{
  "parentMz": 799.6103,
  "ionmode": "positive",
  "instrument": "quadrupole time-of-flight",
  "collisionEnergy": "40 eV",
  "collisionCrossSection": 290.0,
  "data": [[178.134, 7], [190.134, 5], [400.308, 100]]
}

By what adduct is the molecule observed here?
[2M+H]+
State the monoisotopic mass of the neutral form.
399.2998
Which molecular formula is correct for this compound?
C23H37N5O
Identify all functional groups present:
tertiary amine; urea; pyridine; piperazine
Inferred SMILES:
CN1CCN(c2ccc(CNC(=O)N3CCCC4(CCCCC4)CC3)cn2)CC1
Putative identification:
N-{[6-(4-methylpiperazin-1-yl)pyridin-3-yl]methyl}-9-azaspiro[5.6]dodecane-9-carboxamide
